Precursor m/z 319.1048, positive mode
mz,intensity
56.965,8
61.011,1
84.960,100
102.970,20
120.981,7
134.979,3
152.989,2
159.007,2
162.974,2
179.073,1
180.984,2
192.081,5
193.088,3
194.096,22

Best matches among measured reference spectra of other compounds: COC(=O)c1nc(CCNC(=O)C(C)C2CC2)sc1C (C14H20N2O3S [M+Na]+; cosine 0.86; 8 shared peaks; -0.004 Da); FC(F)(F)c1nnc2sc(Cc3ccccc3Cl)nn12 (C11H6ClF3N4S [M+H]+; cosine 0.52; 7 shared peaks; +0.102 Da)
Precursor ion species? [M+Na]+
Q: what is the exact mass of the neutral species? 296.1161
Which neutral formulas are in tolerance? C9H20N4O5S (+0.5 ppm), C13H20F3O2P (+0.9 ppm), C17H16N2O3 (-1.7 ppm), C8H18FN6O3P (-2.1 ppm); 17 CHNOPSFCl formulas within 5 ppm
Chemical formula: C17H16N2O3
Which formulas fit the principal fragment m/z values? 194.096 C14H12N+, 192.081 C14H10N+
Chemical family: Dibenzazepines
Substructure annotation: ester; urea; benzene ring
Annotation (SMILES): CC(=O)OC1Cc2ccccc2N(C(N)=O)c2ccccc21
Any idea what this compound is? Eslicarbazepine acetate
MS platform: Orbitrap ID-X
Energy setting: NCE 60
